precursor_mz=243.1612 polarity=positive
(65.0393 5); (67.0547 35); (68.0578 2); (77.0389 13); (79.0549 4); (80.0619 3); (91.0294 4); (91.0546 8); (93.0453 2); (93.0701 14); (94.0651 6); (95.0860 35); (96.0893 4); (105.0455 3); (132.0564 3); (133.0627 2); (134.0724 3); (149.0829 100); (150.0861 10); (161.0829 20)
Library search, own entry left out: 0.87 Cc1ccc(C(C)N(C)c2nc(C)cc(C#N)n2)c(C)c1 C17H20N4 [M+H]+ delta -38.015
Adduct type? [M+H]+
From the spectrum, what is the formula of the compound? C14H18N4
Assigned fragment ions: 161.0829 C8H9N4+; 149.0829 C7H9N4+; 95.0860 C7H11+; 93.0701 C7H9+; 67.0547 C5H7+
Substructure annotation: nitrile
Which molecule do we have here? 3-{[(cyclohex-3-en-1-yl)methyl]amino}-5,6-dimethylpyridazine-4-carbonitrile
Molecular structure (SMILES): Cc1nnc(NCC2CC=CCC2)c(C#N)c1C
Instrument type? Bruker timsTOF Pro 2
CE: 40 eV
Collision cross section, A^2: 159.8
